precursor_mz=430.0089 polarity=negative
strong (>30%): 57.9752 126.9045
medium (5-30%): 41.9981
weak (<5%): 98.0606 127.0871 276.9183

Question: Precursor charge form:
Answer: [M-H]-
Question: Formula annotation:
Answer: C15H18IN3O2S
Question: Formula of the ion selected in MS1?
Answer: C15H17IN3O2S-
Question: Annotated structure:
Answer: CCC1C(=O)NCCN1C(=S)NC(=O)c1ccc(C)c(I)c1
Question: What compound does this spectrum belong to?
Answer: N-(2-ethyl-3-oxopiperazine-1-carbonothioyl)-3-iodo-4-methylbenzamide
Question: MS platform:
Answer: Orbitrap ID-X
Question: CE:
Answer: NCE 60%
